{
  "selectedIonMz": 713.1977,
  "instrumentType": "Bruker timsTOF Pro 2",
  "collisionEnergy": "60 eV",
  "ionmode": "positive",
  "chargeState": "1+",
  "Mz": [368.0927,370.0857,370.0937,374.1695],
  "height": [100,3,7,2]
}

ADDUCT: [2M+Na]+
FORMULA: C18H19NO4S
PRECURSOR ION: C36H38N2NaO8S2+
SMILES: O=S(=O)(c1ccc2c(c1)OCCCO2)N1CCc2ccccc2C1
NAME: 2-(3,4-dihydro-2H-1,5-benzodioxepine-7-sulfonyl)-1,2,3,4-tetrahydroisoquinoline
